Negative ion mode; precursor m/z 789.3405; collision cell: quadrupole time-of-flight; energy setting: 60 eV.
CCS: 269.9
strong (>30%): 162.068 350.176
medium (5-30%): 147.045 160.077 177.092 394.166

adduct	[2M-H]-
neutral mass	395.1733
formula	C23H25NO5
smiles	COc1cc2c(cc1OC)C(CC(=O)O)N(C(=O)c1ccc3c(c1)CCC3)CC2
